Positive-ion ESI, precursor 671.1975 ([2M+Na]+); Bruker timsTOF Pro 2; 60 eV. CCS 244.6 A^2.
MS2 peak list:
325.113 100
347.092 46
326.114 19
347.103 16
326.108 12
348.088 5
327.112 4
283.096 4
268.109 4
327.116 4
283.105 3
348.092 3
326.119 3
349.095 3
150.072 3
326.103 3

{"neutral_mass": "324.1045", "formula": "C17H16N4OS", "precursor_ion": "C34H32N8NaO2S2+", "groups": "amide, benzene ring, thiazole", "smiles": "CCc1sc(-c2cnccn2)nc1-c1ccc(NC(C)=O)cc1"}
